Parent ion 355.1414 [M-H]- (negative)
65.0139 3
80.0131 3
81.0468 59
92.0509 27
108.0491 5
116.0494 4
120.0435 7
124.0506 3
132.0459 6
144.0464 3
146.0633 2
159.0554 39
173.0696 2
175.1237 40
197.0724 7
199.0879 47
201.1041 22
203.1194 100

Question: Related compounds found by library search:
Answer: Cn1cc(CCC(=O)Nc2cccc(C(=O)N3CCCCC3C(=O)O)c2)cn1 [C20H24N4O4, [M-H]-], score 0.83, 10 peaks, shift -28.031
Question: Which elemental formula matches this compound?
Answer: C18H20N4O4
Question: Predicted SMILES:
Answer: Cn1cc(C(=O)Nc2cccc(C(=O)N3CCCCC3C(=O)O)c2)cn1
Question: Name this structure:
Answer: 1-[3-(1-methyl-1H-pyrazole-4-amido)benzoyl]piperidine-2-carboxylic acid
Question: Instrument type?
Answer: Bruker timsTOF Pro 2
Question: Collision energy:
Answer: 60 eV
Question: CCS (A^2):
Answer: 183.9
